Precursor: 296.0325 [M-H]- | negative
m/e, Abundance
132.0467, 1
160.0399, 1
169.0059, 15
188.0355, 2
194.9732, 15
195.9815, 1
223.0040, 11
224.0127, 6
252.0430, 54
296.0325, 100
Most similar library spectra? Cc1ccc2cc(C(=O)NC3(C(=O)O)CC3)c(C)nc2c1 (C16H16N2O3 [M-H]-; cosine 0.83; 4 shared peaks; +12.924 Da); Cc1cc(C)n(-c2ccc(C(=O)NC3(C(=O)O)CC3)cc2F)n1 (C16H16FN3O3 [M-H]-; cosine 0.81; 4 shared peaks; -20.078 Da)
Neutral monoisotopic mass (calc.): 297.0404
Formula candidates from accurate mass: C13H12ClNO5 (-2.1 ppm), C14H16ClNS2 (-5.0 ppm), C5H12ClF3N5O2P (+9.6 ppm); 58 CHNOPSFCl formulas within 10 ppm
What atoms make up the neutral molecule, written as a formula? C13H12ClNO5
Major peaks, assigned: 252.0430 C12H11ClNO3-; 224.0127 C10H7ClNO3-; 194.9732 C8H2ClNO3-; 169.0059 C8H6ClO2-
What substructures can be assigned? carboxylic acid; amide; benzene ring; aryl chloride
Which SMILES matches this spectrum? O=C(NC1(C(=O)O)CC1)c1cc(Cl)c2c(c1)OCCO2
Compound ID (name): 1-(8-chloro-2,3-dihydro-1,4-benzodioxine-6-amido)cyclopropane-1-carboxylic acid
MS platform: Bruker timsTOF Pro 2
Collision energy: stepped 20/40/60 eV
CCS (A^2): 238.1
